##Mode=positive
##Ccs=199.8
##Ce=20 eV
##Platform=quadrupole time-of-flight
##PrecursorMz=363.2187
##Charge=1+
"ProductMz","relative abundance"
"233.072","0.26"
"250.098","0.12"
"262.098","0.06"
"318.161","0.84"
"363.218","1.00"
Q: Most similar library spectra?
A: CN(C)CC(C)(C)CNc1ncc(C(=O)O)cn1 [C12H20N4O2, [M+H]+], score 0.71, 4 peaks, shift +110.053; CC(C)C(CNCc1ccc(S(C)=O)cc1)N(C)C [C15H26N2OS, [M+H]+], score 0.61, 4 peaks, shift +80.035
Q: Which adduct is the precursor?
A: [M+H]+
Q: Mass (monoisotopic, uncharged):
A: 362.2107
Q: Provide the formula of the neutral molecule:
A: C22H26N4O
Q: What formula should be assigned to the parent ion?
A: C22H27N4O+
Q: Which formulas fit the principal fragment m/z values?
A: 318.161 C20H20N3O+; 250.098 C15H12N3O+; 233.072 C15H9N2O+
Q: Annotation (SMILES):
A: CC(C)C(CNC(=O)c1cc(-c2ccncc2)nc2ccccc12)N(C)C
